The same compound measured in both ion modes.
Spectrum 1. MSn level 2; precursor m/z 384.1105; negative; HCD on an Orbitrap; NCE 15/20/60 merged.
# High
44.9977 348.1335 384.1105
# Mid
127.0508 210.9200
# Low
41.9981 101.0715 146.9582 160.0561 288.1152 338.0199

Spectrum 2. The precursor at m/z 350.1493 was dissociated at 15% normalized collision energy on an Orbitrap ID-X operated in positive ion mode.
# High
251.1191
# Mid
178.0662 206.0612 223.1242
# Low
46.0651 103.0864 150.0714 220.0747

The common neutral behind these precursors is 349.1411 from 384.1105 as [M+Cl]-, 349.1420 from 350.1493 as [M+H]+.
FORMULA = C15H19F4N3O2
FRAGMENTS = from the [M+H]+ precursor, 251.1191 C13H16FN2O2+, 223.1242 C12H16FN2O+, 206.0612 C11H9FNO2+, 178.0662 C10H9FNO+
SMILES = CCNC(=O)CNC(=O)C(NCC(F)(F)F)c1ccc(F)cc1C
